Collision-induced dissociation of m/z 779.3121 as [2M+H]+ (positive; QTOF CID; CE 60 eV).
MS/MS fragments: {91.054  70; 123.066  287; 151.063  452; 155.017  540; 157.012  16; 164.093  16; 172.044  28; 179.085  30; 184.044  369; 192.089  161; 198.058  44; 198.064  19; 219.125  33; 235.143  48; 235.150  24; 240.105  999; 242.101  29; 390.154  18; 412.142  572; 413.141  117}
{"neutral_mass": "389.1522", "formula": "C18H23N5O3S", "fragments": "240.105 C12H18NO2S+; 219.125 C11H15N4O+; 192.089 C8H10N5O+; 151.063 C6H7N4O+; 123.066 C5H7N4+; 91.054 C7H7+", "smiles": "Cc1ccc(S(=O)(=O)NC(CC(C)C)c2nc(-c3ccn(C)n3)no2)cc1", "name": "4-methyl-N-{3-methyl-1-[3-(1-methyl-1H-pyrazol-3-yl)-1,2,4-oxadiazol-5-yl]butyl}benzene-1-sulfonamide"}
